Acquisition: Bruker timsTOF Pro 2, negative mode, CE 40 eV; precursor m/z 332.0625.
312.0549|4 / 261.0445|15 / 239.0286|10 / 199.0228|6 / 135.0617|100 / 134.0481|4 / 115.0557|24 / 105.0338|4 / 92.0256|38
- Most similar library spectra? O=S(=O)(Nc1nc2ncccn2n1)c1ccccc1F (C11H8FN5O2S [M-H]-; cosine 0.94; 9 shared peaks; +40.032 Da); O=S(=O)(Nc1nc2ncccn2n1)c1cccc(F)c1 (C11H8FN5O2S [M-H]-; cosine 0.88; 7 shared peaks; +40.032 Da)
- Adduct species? [M-H]-
- Best-fit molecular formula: C14H12FN5O2S
- What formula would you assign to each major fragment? 312.0549 C14H10N5O2S-, 135.0617 C9H8F-, 115.0557 C9H7-
- Total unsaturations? 11
- Candidate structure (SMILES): O=S(=O)(Nc1nc2ncccn2n1)c1ccc(C2CC2)cc1F
